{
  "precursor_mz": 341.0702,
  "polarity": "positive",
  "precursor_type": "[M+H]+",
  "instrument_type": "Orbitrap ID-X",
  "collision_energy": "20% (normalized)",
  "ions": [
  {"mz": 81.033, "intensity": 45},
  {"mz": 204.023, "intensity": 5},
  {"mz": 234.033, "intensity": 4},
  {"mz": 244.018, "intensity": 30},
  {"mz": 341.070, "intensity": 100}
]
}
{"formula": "C16H12N4O3S", "groups": "amide, pyridine, furan, thiophene, pyrimidine", "smiles": "O=C(Cn1cnc2c(sc3ncccc32)c1=O)NCc1ccco1", "name": "N-(2-furylmethyl)-2-(4-oxopyrido[3',2':4,5]thieno[3,2-d]pyrimidin-3(4H)-yl)acetamide"}
